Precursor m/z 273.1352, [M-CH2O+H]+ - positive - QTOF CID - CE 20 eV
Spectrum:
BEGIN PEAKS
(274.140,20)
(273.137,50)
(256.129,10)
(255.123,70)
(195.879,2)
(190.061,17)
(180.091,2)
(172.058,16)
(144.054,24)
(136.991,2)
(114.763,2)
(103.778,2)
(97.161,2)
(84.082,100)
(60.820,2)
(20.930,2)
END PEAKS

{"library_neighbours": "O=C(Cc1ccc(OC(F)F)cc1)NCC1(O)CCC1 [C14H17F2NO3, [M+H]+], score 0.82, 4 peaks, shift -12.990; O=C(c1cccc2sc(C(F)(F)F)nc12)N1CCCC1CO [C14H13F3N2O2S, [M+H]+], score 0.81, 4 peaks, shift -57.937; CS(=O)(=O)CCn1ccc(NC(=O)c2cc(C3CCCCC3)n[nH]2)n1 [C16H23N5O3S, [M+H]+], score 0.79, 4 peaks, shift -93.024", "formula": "C15H18N4O3", "fragments": "255.123 C14H15N4O+; 144.054 C8H6N3+; 84.082 C5H10N+", "smiles": "COC1CC(CO)N(C(=O)c2cc(-n3cccn3)ccn2)C1"}
